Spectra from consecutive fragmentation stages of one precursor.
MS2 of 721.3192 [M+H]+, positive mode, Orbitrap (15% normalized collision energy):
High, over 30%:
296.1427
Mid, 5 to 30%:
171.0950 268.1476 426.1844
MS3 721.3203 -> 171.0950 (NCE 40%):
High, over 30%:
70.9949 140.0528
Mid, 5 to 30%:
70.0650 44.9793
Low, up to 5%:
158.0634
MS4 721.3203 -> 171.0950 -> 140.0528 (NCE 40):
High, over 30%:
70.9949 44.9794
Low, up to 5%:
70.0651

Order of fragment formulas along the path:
C37H49N6O5S2+ -(C29H34N4O5S)-> C8H15N2S+ -(CH5N)-> C7H10NS+
formula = C37H48N6O5S2
class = Amino acids, peptides, and analogues
smiles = CC(C)c1nc(CN(C)C(=O)NC(C(=O)NC(Cc2ccccc2)CC(O)C(Cc2ccccc2)NC(=O)OCc2cncs2)C(C)C)cs1
name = ritonavir
